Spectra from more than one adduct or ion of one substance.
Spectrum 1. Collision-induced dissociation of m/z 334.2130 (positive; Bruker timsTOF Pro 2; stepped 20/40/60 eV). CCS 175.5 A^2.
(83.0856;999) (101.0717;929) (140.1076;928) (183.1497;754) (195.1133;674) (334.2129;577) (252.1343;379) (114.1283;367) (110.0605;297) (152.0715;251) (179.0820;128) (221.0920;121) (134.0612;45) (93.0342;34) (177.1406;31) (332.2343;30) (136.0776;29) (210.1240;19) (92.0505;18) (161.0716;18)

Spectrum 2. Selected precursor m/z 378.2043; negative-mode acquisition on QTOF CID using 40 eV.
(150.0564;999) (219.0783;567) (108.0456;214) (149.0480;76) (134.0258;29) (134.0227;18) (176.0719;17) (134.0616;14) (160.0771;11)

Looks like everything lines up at 333.2057 from 334.2130 as [M+H]+; 333.2061 from 378.2043 as [M+HCOO]- neutral.
FORMULA: C18H27N3O3
FRAGMENTS: from the [M+HCOO]- precursor, 219.0783 C11H11N2O3-, 150.0564 C8H8NO2-, 149.0480 C8H7NO2-, 108.0456 C6H6NO-
NAME: N-[3-(2-{[cyclohexyl(methyl)carbamoyl]amino}ethoxy)phenyl]acetamide
SMILES: CC(=O)Nc1cccc(OCCNC(=O)N(C)C2CCCCC2)c1
